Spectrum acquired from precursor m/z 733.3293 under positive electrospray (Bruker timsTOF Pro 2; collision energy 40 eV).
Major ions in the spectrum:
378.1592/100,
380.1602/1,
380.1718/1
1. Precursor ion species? [2M+Na]+
2. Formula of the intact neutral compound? C20H22FN3O2
3. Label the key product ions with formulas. 378.1592 C20H22FN3NaO2+
4. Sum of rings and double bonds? 11
